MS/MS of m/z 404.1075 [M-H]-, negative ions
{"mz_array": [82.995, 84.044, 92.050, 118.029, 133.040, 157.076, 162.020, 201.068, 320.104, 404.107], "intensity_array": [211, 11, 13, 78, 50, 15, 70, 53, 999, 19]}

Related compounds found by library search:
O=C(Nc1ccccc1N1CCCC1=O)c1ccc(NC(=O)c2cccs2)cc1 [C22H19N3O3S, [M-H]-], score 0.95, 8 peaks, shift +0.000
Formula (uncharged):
C22H19N3O3S
Predicted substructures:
amide; lactam; benzene ring; thiophene
Predicted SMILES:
O=C(Nc1ccccc1N1CCCC1=O)c1cccc(NC(=O)c2cccs2)c1
Instrument:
Bruker timsTOF Pro 2
Which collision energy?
40 eV
Collision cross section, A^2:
207.2
